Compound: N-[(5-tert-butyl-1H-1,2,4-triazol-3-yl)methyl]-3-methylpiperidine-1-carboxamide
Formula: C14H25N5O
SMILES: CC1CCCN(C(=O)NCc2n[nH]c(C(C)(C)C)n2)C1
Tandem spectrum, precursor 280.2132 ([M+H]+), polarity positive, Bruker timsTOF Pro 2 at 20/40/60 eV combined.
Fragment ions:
83.0861 57 C6H11+
84.0813 70 C5H10N+
98.0969 35 C6H12N+
100.1126 395 C6H14N+
126.0919 164 C7H12NO+
138.1029 366 C7H12N3+
181.1089 999 C8H13N4O+
280.2136 151 C14H26N5O+
CCS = 172.3
